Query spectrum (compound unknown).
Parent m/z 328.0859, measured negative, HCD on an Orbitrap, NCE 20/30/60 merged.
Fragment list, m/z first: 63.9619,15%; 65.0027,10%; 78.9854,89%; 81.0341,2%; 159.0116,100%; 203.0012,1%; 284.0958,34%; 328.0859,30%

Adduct [M-H]- -> M = 328.0859 + 1.0073 = 329.0932 Da
Candidate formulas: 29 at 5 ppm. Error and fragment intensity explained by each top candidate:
C12H21F2NO3S2 +0.3 ppm, 100%
C14H19NO6S -0.4 ppm, 100%
C9H20ClN5O4S +2.2 ppm, 100%
C15H20FNO2S2 +3.7 ppm, 100%
C11H20FNO7S -3.9 ppm, 100%
Coverage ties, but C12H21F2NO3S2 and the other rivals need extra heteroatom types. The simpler C14H19NO6S is right (-0.4 ppm; RDBE 6).
Peak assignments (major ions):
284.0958 C13H18NO4S-, loss of carbon dioxide (CO2)
159.0116 C6H7O3S-, loss of C8H11NO3
78.9854 CH3O2S-, loss of C13H15NO4
65.0027 C4HO-, loss of C10H17NO5S
63.9619 O2S-, loss of C14H18NO4
Fragments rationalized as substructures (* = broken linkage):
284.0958 *CC1CCCCN1C(=O)c1cc(S(C)(=O)=O)c(C)o1
159.0116 *c1cc(S(C)(=O)=O)c(C)o1
78.9854 *S(C)(=O)=O
Solution: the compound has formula C14H19NO6S and SMILES c1(C)oc(C(=O)N2CCCCC2CC(=O)O)cc1S(C)(=O)=O.
